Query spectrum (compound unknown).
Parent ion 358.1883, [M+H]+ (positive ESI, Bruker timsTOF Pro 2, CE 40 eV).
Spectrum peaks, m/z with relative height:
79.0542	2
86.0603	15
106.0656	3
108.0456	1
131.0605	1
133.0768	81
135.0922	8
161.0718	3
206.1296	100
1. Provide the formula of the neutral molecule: C18H23N5O3
2. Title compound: N-{2-[(dimethylcarbamoyl)methyl]-4,5,6,7-tetrahydro-2H-indazol-7-yl}-4-methoxypyridine-2-carboxamide
3. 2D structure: COc1ccnc(C(=O)NC2CCCc3cn(CC(=O)N(C)C)nc32)c1
